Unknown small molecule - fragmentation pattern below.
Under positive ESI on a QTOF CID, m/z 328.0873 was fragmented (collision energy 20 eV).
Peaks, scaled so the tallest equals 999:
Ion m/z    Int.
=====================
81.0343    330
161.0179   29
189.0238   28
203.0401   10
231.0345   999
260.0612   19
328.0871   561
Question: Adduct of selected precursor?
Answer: [M+H]+
Question: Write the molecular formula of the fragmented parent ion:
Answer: C15H14N5O2S+
Question: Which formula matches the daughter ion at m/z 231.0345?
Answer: C10H7N4OS+
Question: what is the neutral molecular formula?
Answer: C15H13N5O2S
Question: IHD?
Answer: 12
Question: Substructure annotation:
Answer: amide; thioether; benzene ring; furan; imidazole
Question: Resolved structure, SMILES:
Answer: O=C(CSc1nnc2[nH]c3ccccc3n12)NCc1ccco1
